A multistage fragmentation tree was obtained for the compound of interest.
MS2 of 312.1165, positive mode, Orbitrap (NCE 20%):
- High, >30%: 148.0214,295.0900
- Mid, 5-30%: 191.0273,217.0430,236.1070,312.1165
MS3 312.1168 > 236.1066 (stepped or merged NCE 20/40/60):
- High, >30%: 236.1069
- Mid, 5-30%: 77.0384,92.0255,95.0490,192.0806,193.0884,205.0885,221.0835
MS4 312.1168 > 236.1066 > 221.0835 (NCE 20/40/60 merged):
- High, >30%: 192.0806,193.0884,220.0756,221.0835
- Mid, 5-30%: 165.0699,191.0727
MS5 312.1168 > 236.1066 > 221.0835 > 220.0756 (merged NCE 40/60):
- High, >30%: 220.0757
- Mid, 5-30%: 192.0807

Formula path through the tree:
C17H18N3OS+ -(CH4N2S)-> C16H14NO+ -(CH3)-> C15H11NO+ -(H)-> C15H10NO+
Which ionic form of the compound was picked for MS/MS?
[M+H]+
Molecular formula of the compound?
C17H17N3OS
Which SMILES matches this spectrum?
COc1cccc(C2=NN(C(N)=S)C(c3ccccc3)C2)c1
